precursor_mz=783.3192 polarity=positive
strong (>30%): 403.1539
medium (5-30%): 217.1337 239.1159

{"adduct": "[2M+Na]+", "neutral_mass": "380.1649", "formula": "C21H21FN4O2", "fragments": "403.1539 C21H21FN4NaO2+; 239.1159 C13H16N2NaO+; 217.1337 C13H17N2O+", "smiles": "O=C(Nc1ccccc1)C1CCCN(Cc2nc(-c3ccc(F)cc3)no2)C1", "instrument": "Bruker timsTOF Pro 2", "collision_energy": "20/40/60 eV combined", "ccs": "259.3"}
